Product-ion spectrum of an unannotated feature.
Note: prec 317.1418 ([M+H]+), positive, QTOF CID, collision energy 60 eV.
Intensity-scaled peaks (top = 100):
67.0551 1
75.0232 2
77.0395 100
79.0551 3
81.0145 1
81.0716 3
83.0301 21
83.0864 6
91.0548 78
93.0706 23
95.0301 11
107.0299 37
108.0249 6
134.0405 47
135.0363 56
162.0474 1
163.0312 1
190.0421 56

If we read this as [M+H]+, the neutral should be 317.1418 - 1.0073 = 316.1345 Da.
Searched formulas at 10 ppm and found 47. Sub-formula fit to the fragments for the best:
C9H17FN10S +0.9 ppm, 87%
C16H17FN4O2 +3.1 ppm, 99%
C11H15F3N8 -8.4 ppm, 87%
Result: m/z 190.0421 explained (C9H5FN3O+, C16H17FN4O2); not explained (C11H15F3N8).
The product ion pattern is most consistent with C16H17FN4O2 (mass error +3.1 ppm, RDBE 10).
Main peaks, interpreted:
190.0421 C9H5FN3O+, loss of C7H13NO
95.0301 C6H4F+, loss of C10H14N4O2
83.0864 C6H11+, loss of C10H7FN4O2
81.0716 C6H9+, loss of C10H9FN4O2
Identified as O=C(NC12CCCC1OCC2)c1cnn(-c2ccc(F)cc2)n1 (molecular formula C16H17FN4O2).
